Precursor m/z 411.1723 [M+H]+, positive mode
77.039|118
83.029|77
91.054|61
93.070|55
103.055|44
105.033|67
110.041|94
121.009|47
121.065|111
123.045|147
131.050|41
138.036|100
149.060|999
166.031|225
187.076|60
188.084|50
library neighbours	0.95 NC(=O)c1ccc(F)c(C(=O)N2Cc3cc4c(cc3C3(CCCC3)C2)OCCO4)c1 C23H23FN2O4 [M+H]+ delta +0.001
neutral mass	410.1642
formula	C23H23FN2O4
smiles	NC(=O)c1cc(F)cc(C(=O)N2Cc3cc4c(cc3C3(CCCC3)C2)OCCO4)c1
instrument	Bruker timsTOF Pro 2
collision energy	60 eV
ccs	201.8
